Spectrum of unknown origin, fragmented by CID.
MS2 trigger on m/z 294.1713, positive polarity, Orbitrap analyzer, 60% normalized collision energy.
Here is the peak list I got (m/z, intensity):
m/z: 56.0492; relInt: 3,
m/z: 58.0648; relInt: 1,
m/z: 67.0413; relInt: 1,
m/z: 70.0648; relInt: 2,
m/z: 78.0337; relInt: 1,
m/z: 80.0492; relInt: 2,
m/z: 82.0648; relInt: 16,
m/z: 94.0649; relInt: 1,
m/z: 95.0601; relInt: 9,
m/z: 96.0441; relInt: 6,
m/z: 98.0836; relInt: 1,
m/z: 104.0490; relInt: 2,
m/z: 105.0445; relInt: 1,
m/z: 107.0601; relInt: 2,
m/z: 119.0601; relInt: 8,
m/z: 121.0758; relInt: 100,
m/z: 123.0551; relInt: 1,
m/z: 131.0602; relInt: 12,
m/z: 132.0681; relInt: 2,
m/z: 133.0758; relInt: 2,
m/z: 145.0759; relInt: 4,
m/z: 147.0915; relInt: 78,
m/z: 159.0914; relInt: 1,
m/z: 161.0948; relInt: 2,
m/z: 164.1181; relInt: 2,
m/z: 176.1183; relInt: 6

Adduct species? [M+H]+
Write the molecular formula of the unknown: C17H19N5
Best-matching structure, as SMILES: c1ccc(N2CCN(Cc3nc4ccccc4[nH]3)CC2)nc1
